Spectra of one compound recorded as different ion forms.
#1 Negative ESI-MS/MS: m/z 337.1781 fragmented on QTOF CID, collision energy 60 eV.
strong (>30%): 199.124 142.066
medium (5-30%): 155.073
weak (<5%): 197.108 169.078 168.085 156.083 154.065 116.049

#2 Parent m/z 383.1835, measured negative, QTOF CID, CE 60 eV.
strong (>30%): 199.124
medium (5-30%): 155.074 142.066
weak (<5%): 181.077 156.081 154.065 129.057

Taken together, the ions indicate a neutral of 338.1854 from 337.1781 as [M-H]-; 338.1853 from 383.1835 as [M+HCOO]-.
formula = C18H22N6O
fragments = from the [M+HCOO]- precursor, 199.124 C13H15N2-; 155.074 C11H9N-; 142.066 C10H8N-
smiles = Cn1cnc(CNC(=O)N2CCC(c3c[nH]c4ccccc34)CC2)n1
